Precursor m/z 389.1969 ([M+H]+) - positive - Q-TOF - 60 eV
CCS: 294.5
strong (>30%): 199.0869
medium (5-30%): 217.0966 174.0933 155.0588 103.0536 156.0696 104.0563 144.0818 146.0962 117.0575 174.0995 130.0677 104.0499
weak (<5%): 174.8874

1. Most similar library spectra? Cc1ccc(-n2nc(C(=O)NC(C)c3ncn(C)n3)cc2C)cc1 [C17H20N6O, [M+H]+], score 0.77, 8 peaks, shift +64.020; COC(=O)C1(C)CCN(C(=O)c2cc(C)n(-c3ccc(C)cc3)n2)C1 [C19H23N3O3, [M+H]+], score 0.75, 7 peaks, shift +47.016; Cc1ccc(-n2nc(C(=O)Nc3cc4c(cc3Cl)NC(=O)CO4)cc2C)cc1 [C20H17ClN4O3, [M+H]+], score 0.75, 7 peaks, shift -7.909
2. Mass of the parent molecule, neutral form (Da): 388.1899
3. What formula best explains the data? C23H24N4O2
4. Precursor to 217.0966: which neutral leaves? C11H12N2
5. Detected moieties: amide, lactam, benzene ring, pyrazole
6. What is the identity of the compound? 5-methyl-1-(4-methylphenyl)-N-[1-(2-oxo-1,2,3,4-tetrahydroquinolin-6-yl)ethyl]-1H-pyrazole-3-carboxamide
7. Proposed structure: Cc1ccc(-n2nc(C(=O)NC(C)c3ccc4c(c3)CCC(=O)N4)cc2C)cc1
